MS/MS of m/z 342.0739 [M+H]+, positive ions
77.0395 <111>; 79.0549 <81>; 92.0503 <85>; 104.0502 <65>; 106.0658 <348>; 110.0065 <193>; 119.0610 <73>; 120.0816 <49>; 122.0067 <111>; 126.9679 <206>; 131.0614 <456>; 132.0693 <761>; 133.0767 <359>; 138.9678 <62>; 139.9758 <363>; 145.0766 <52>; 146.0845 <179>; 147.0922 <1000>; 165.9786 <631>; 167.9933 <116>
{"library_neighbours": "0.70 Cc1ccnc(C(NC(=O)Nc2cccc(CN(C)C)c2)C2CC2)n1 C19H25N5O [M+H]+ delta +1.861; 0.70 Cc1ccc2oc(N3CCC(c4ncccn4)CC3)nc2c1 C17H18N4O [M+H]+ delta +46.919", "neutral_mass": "341.0657", "candidate_formulas": "C17H15N3OS2 (+2.8 ppm), C12H17ClFNO7 (-3.3 ppm), C14H13F2N3O3S (+6.0 ppm), C12H20ClNO6S (-9.9 ppm); 102 CHNOPSFCl formulas within 10 ppm", "formula": "C17H15N3OS2", "smiles": "CN1CCN(C(=O)c2cnc(-c3cccs3)s2)c2ccccc21", "instrument": "Bruker timsTOF Pro 2", "collision_energy": "60 eV", "ccs": "178.1"}
